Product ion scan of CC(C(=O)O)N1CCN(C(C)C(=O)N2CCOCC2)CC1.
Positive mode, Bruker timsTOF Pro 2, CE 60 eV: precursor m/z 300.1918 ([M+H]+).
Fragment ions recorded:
#mz	intensity (%)	ion
68.0499	4	C4H6N+
70.0657	16	C4H8N+
72.0811	3	C4H10N+
83.0605	9	C4H7N2+
84.0809	17	C5H10N+
96.0809	5	C6H10N+
97.0764	100	C5H9N2+
100.0757	10	C5H10NO+
111.0920	19	C6H11N2+
112.0999	78	C6H12N2+
125.1079	5	C7H13N2+
128.0703	4	C6H10NO2+
139.1234	10	C8H15N2+
185.1298	3	C9H17N2O2+
Ion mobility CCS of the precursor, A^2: 171.9
